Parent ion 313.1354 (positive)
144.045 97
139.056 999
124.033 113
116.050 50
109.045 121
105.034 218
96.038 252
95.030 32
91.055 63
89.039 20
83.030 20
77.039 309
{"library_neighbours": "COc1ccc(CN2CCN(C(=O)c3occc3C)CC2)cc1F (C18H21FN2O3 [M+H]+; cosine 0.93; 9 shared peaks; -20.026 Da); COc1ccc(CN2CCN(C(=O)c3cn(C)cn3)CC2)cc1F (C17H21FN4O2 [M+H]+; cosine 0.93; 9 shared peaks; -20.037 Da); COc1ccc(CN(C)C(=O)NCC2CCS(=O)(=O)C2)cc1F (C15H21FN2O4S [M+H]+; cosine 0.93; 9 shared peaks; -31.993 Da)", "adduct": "[M+H]+", "formula": "C18H17FN2O2", "precursor_ion": "C18H18FN2O2+", "fragments": "139.056 C8H8FO+, 109.045 C7H6F+, 96.038 C6H5F+", "diagnostic_ions": "109.045 = fluorobenzyl", "groups": "amide; methoxy; benzene ring; indole; aryl fluoride", "smiles": "COc1ccc(CN(C)C(=O)c2c[nH]c3ccccc23)cc1F", "name": "N-[(3-fluoro-4-methoxyphenyl)methyl]-N-methyl-1H-indole-3-carboxamide", "instrument": "Bruker timsTOF Pro 2", "collision_energy": "60 eV", "ccs": "174.5"}
